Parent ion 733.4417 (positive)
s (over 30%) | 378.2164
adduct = [2M+Na]+
formula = C21H29N3O2
instrument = Bruker timsTOF Pro 2
collision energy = 40 eV
ccs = 277.6
